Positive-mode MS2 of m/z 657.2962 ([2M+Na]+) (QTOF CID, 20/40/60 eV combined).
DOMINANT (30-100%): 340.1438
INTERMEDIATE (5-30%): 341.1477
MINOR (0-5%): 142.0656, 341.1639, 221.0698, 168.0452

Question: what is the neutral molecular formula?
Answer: C17H20FN3O2
Question: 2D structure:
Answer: O=C(NCCc1ccc2ccccc2n1)N1CC(F)CC1CO
